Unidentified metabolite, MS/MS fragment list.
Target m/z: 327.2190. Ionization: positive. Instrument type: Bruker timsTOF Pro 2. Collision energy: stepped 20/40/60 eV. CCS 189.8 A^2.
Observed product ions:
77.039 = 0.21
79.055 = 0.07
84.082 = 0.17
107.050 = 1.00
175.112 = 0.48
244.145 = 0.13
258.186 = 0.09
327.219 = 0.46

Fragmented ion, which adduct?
[M+H]+
Give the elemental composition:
C19H26N4O
Compound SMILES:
c1cc(CN2CCCC(n3cncn3)C2)cc(OC2CCCC2)c1
